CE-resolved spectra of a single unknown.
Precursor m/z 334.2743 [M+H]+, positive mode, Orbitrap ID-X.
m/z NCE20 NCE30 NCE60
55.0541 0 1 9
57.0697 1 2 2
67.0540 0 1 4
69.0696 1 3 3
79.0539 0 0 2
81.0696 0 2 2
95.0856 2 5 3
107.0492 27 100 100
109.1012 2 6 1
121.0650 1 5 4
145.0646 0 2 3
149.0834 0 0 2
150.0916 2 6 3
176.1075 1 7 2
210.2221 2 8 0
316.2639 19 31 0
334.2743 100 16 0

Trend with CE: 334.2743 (C21H36NO2+) dominant early, 107.0492 (C7H7O+) dominant late.
- Formula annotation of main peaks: 316.2639 C21H34NO+; 107.0492 C7H7O+
- Identify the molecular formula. C21H35NO2
- To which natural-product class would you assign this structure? Alkaloids / Peptide alkaloids / Simple amide alkaloids
- Elucidated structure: CCC(C)CC(C)C=CCCC(O)C(Cc1ccc(O)cc1)NC
- What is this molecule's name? 4-[(E)-3-Hydroxy-8,10-dimethyl-2-(methylamino)dodec-6-enyl]phenol
- Known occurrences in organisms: Pseudallescheria boydii
